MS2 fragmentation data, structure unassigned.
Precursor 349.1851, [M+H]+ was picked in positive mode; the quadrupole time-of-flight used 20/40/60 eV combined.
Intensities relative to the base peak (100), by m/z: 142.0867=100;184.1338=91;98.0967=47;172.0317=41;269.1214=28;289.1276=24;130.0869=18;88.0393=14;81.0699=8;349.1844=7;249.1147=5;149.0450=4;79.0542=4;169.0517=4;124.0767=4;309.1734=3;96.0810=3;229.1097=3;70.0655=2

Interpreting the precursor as [M+H]+ gives M = 349.1851 - 1.0073, i.e. 348.1778 Da.
At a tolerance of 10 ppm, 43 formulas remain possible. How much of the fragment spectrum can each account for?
C16H27F2N2O2P 0.0 ppm, 98%
C15H23F3N4O2 +1.5 ppm, 97%
C13H20N10O2 +2.2 ppm, 98%
C18H22F2N4O +4.8 ppm, 99%
Fragment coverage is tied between C15H23F3N4O2 and C18H22F2N4O; the assignment is C15H23F3N4O2 (+1.5 ppm, RDBE 5).
Major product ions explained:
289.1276 C12H16F3N4O+, loss of C3H8O
249.1147 C12H14FN4O+, loss of C3H10F2O
184.1338 C10H18NO2+, loss of C5H6F3N3
172.0317 C6H4F2N3O+, loss of C9H20FNO
149.0450 C6H5N4O+, loss of C9H19F3O
142.0867 C7H12NO2+, loss of C8H12F3N3
98.0967 C6H12N+, loss of C9H12F3N3O2
81.0699 C6H9+, loss of C9H15F3N4O2
79.0542 C6H7+, loss of C9H17F3N4O2
Possible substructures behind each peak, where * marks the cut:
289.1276 *C1CCCN(C(=O)Nc2cn(C)nc2C(F)(F)F)CC1
184.1338 *C(=O)N1CCCC(OCCC)CC1
142.0867 *OC1CCCN(C(*)=O)CC1
98.0967 *C1CCCN(*)CC1
ID: CCCOC1CCCN(C(=O)Nc2cn(C)nc2C(F)(F)F)CC1  FORMULA: C15H23F3N4O2
